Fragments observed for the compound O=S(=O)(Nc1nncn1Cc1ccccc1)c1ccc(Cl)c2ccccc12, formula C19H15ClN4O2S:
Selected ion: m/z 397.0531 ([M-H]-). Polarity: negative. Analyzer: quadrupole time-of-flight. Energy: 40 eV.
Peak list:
**intense (above 30% of base peak)** 161.0167 [C10H6Cl-],201.0231,224.9779 [C10H6ClO2S-],241.0289,242.0359,264.9837
**moderate (5-30%)** 177.0114,397.0531 [C19H14ClN4O2S-]
CCS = 202.9
